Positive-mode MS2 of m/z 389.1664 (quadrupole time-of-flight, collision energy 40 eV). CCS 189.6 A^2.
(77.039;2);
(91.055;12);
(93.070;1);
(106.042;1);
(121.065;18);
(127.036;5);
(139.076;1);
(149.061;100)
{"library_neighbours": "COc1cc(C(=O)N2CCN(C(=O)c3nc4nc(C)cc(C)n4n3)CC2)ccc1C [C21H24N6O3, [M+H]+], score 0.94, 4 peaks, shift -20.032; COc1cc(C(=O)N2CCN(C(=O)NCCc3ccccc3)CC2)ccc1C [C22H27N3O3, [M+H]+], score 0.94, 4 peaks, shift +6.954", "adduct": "[M+H]+", "candidate_formulas": "C18H27Cl2FN4 (-1.4 ppm), C21H22F2N2O3 (-1.9 ppm), C14H28O12 (+2.7 ppm); 113 CHNOPSFCl formulas within 10 ppm", "formula": "C21H22F2N2O3", "smiles": "COc1cc(C(=O)N2CCN(C(=O)Cc3ccc(F)c(F)c3)CC2)ccc1C"}
